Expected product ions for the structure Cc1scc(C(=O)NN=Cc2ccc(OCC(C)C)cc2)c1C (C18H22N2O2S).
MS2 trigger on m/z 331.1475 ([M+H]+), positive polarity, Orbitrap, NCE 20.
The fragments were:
**w 0-5%** 163.0503 [C8H7N2O2+]
**m 5-30%** 176.1071 [C11H14NO+] 139.0213 [C7H7OS+] 113.0419 [C6H9S+] 275.0854 [C14H15N2O2S+] 219.1131 [C12H15N2O2+] 120.0444 [C7H6NO+]
**s 30-100%** 331.1478 [C18H23N2O2S+]
